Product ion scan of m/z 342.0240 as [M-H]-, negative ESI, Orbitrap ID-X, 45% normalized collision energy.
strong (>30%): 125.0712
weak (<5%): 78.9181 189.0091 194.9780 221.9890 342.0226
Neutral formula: C14H15Cl2N3OS. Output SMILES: CCCCC(=O)Nc1nnc(Cc2ccc(Cl)cc2Cl)s1.
